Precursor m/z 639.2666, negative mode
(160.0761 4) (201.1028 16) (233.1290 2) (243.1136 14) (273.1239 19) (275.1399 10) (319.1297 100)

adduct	[2M-H]-
neutral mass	320.1372
formula	C16H20N2O5
fragments	319.1297 C16H19N2O5-; 273.1239 C15H17N2O3-; 201.1028 C12H13N2O-
smiles	COCCN(CC(=O)O)C(=O)c1ccc2c(c1)CCN2C(C)=O
instrument	Bruker timsTOF Pro 2
collision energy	40 eV
ccs	242.3
